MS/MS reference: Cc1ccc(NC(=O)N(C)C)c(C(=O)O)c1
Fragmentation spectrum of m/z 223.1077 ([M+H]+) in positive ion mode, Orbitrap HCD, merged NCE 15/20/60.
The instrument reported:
46.065, 8.2
56.013, 2.3
72.044, 95.4
77.038, 2.7
79.054, 16.0
95.049, 7.2
104.049, 13.5
106.065, 21.9
134.060, 100.0
160.039, 13.4
205.097, 34.0
223.108, 3.9
